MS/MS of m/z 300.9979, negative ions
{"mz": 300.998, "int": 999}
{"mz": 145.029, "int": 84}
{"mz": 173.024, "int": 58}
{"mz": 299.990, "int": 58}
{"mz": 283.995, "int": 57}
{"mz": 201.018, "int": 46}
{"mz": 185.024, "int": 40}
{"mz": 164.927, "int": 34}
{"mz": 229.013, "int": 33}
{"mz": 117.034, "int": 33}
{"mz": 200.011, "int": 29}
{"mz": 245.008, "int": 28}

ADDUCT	[M-H]-
NEUTRAL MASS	302.0063
FORMULA	C14H6O8
INSTRUMENT	Orbitrap ID-X
COLLISION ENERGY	merged NCE 20/60
